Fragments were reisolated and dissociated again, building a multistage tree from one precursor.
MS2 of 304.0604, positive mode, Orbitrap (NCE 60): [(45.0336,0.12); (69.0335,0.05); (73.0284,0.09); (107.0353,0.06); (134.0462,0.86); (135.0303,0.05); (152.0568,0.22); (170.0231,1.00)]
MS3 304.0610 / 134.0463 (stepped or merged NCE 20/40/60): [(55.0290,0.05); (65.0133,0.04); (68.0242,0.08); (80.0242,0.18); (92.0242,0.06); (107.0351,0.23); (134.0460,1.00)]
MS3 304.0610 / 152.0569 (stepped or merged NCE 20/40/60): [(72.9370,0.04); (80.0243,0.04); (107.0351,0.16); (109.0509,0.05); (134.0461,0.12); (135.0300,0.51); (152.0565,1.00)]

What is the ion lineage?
C10H12ClFN5O3+, minus C5H8ClFO3 gives C5H4N5+
ADDUCT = [M+H]+
FORMULA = C10H11ClFN5O3
SMILES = Nc1nc(Cl)nc2c1ncn2C1OC(CO)C(O)C1F
NAME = Clofarabine
